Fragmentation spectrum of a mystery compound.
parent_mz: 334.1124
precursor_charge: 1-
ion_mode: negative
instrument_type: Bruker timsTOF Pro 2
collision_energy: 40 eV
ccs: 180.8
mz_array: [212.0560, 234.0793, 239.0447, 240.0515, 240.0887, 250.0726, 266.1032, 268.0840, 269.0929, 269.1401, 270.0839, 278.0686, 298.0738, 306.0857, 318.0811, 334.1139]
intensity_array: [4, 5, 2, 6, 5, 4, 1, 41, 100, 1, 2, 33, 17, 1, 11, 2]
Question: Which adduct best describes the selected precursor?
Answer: [M-H]-
Question: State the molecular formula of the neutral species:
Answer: C15H15F2N5O2
Question: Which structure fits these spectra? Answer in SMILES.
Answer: CCn1cnc2c(Nc3ccc(OC(F)F)c(OC)c3)ncnc21
